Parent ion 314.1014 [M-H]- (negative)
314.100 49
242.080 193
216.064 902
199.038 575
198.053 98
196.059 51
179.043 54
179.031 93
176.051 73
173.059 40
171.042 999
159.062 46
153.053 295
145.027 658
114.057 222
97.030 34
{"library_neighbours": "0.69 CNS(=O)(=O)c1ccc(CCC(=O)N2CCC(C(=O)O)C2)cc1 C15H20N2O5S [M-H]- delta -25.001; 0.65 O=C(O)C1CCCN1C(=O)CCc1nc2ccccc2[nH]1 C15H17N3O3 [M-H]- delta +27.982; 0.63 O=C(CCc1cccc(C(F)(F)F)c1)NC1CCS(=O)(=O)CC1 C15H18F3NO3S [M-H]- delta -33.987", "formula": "C15H16F3NO3", "precursor_ion": "C15H15F3NO3-", "fragments": "242.080 C12H11F3NO-, 216.064 C10H9F3NO-, 199.038 C10H6F3O-, 198.053 C10H7F3N-, 179.031 C10H5F2O-, 171.042 C9H6F3-, 145.027 C7H4F3-, 114.057 C5H8NO2-", "groups": "carboxylic acid, amide, benzene ring, trifluoromethyl", "smiles": "O=C(CCc1cccc(C(F)(F)F)c1)NC1CC(C(=O)O)C1", "name": "(1s,3s)-3-{3-[3-(trifluoromethyl)phenyl]propanamido}cyclobutane-1-carboxylic acid", "instrument": "Bruker timsTOF Pro 2", "collision_energy": "40 eV", "ccs": "173.8"}
